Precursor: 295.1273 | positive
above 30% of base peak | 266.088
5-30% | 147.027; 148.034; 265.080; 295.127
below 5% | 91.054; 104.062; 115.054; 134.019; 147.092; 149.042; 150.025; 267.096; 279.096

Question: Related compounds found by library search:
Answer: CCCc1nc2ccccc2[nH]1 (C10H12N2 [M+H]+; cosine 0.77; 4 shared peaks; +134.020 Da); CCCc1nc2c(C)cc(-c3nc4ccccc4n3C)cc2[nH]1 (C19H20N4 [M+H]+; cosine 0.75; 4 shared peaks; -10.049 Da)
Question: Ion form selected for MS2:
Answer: [M+H]+
Question: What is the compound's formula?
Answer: C18H18N2S
Question: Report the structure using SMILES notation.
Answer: CCCc1cc(-c2nc(-c3ccc(C)cc3)cs2)ccn1
Question: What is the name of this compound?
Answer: Fatostatin
Question: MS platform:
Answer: Orbitrap ID-X
Question: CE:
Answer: NCE 60
